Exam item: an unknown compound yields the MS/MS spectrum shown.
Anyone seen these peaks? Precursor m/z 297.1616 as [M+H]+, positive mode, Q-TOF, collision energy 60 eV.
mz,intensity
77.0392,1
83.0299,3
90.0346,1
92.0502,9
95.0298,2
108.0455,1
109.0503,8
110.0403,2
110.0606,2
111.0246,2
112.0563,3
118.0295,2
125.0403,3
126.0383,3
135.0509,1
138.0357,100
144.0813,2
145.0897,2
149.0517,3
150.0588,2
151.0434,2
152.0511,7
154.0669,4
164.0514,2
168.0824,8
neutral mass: 296.1536
formula: C15H21FN2O3
name: 1-[4-(2-fluoro-6-methoxyphenyl)piperazin-1-yl]-2-hydroxy-2-methylpropan-1-one
smiles: COc1cccc(F)c1N1CCN(C(=O)C(C)(C)O)CC1
